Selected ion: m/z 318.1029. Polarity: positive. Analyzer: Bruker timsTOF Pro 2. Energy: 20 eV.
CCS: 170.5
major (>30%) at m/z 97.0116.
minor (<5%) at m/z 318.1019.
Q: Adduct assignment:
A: [M+H]+
Q: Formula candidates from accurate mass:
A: C14H15N5O2S (+3.1 ppm), C12H17FN3O4P (+4.9 ppm), C8H18Cl2FN7O (+7.0 ppm), C13H19NO6S (+7.3 ppm), C12H25Cl2NO2S (-8.5 ppm); 57 CHNOPSFCl formulas within 10 ppm
Q: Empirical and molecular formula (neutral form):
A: C14H15N5O2S
Q: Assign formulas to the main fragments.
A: 97.0116 C5H5S+
Q: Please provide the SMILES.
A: C(C(O)COCc1cccs1)n1nnnc1-c1ccccn1
